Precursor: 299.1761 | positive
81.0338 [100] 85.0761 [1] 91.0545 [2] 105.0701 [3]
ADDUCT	[M+H]+
FORMULA	C18H22N2O2
SMILES	c1(CN2CCN(C(=O)CCc3ccccc3)CC2)ccco1
NAME	1-{4-[(furan-2-yl)methyl]piperazin-1-yl}-3-phenylpropan-1-one
INSTRUMENT	Bruker timsTOF Pro 2
COLLISION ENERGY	60 eV
CCS	167.8
